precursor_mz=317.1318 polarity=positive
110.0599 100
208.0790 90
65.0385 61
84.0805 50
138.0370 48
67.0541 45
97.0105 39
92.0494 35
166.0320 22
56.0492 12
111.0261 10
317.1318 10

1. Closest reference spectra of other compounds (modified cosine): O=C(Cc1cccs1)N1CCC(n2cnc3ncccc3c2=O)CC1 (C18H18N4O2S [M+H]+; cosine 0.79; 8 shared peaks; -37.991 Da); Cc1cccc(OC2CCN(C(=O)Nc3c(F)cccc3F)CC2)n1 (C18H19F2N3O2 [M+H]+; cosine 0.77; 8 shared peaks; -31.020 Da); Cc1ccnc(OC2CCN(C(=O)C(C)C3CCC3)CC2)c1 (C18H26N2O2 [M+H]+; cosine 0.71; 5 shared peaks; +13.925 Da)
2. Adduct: [M+H]+
3. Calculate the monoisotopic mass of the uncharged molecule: 316.1245
4. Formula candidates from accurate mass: C17H20N2O2S (-0.1 ppm), C25H16 (-2.1 ppm), C12H23F3N2S2 (-3.0 ppm), C12H20F4N2OS (+4.0 ppm), C10H17FN8OS (+4.8 ppm); 25 CHNOPSFCl formulas within 5 ppm
5. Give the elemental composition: C17H20N2O2S
6. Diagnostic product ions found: 84.0805 = tetrahydropyridinium (piperidine type)
7. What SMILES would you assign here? Cc1cccc(OC2CCN(C(=O)Cc3cccs3)CC2)n1
8. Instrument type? Orbitrap ID-X, MSn scans merged into one pseudo-MS2
9. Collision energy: merged NCE 20/30/40/60
